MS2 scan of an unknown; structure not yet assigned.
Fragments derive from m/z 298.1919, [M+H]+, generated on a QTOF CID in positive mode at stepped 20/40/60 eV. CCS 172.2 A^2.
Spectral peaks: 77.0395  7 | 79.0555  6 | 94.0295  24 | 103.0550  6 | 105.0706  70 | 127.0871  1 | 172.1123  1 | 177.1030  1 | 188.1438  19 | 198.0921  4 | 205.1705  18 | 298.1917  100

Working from [M+H]+: M = 298.1919 - 1.0073 = 297.1846 Da.
16 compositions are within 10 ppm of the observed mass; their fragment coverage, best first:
C18H23N3O +1.7 ppm, 100%
C15H24FN3O2 -2.1 ppm, 97%
C15H27N3OS -9.6 ppm, 97%
C16H28NO2P -3.8 ppm, 96%
Best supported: C18H23N3O, mass error +1.7 ppm, RDBE 9.
Here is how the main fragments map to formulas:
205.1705 C13H21N2+, loss of C5H3NO
188.1438 C13H18N+, loss of C5H6N2O
105.0706 C8H9+, loss of C10H15N3O
103.0550 C8H7+, loss of C10H17N3O
94.0295 C5H4NO+, loss of C13H20N2
79.0555 C6H7+, loss of C12H17N3O
77.0395 C6H5+, loss of C12H19N3O; phenyl
Structural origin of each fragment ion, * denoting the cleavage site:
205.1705 *NC1CCN(Cc2ccccc2C)CC1
188.1438 *C1CCN(Cc2ccccc2C)CC1
105.0706 *Cc1ccccc1C
103.0550 *Cc1ccccc1C
Match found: C18H23N3O / c1c[nH]cc1C(=O)NC1CCN(Cc2ccccc2C)CC1
